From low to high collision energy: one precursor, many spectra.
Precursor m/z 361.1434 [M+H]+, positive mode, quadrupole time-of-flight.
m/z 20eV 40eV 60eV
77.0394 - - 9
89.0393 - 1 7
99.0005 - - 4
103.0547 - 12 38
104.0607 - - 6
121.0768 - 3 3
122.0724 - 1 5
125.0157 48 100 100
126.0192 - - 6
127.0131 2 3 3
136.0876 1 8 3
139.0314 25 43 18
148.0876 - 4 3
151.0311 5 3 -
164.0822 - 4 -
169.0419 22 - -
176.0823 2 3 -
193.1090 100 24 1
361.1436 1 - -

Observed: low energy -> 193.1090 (C9H13N4O+) base peak; high energy -> 125.0157 (C7H6Cl+) base peak.
Formula: C18H21ClN4O2
Smiles: Cc1c(-c2cc(CNC(CCO)c3ccc(Cl)cc3)on2)cnn1C
